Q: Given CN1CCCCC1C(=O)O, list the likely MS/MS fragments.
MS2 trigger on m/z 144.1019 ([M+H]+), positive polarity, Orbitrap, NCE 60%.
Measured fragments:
m=98.0960 h=100 (C6H12N+), m=96.0804 h=3 (C6H10N+), m=83.0726 h=2 (C5H9N+), m=70.0647 h=95 (C4H8N+), m=68.0491 h=5 (C4H6N+), m=55.0540 h=3 (C4H7+), m=44.0493 h=3 (C2H6N+), m=42.0337 h=21 (C2H4N+)
